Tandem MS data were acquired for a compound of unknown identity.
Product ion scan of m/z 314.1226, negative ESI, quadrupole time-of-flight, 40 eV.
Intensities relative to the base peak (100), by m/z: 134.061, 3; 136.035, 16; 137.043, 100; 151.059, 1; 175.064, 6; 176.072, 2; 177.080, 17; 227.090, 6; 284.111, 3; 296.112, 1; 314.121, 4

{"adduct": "[M-H]-", "formula": "C18H21NO2S", "smiles": "Cc1ccc(C)c(SCc2cccc(C(=O)NCCO)c2)c1"}
